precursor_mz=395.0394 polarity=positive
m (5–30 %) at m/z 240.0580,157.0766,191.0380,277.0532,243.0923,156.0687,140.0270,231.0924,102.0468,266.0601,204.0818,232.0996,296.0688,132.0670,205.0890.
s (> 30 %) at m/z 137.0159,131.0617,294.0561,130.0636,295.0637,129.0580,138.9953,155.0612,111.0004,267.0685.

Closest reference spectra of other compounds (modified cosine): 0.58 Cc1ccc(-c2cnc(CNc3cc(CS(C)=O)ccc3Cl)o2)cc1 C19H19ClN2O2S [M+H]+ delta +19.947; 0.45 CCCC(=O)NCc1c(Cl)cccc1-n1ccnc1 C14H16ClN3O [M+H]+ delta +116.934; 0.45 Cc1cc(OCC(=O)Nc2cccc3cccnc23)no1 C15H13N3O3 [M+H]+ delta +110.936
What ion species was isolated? [M+H]+
Deduce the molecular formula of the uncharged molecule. C18H16Cl2N2O2S
Top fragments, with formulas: 295.0637 C17H12ClN2O+, 277.0532 C17H10ClN2+, 267.0685 C16H12ClN2+, 157.0766 C10H9N2+, 155.0612 C10H7N2+, 137.0159 C8H6Cl+, 130.0636 C9H8N+, 129.0580 C9H7N+
What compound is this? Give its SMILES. CS(=O)Cc1ccc(Cl)c(NCc2ncc(-c3cccc(Cl)c3)o2)c1
Which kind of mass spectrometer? Bruker timsTOF Pro 2
Collision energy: 60 eV
CCS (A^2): 188.8
